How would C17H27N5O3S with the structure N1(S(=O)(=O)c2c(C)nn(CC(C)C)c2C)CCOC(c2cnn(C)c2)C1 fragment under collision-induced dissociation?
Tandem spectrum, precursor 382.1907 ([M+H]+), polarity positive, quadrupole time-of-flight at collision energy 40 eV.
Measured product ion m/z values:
95.061:12 109.077:17 136.088:98 150.103:20 159.023:49 167.106:68 215.086:100 233.096:12
CCS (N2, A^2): 193.8
